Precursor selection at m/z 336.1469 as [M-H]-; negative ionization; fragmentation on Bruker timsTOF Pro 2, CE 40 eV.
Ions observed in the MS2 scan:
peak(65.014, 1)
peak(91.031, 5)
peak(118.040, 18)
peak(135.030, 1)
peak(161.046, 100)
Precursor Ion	C18H18N5O2-
Fragments	161.046 C7H5N4O-; 118.040 C6H4N3-
Formula	C18H19N5O2
Groups	amide; benzene ring; pyrazole; pyrimidine
Smiles	CCc1ccc(CC)c(NC(=O)c2ccnc3c(C(N)=O)cnn23)c1
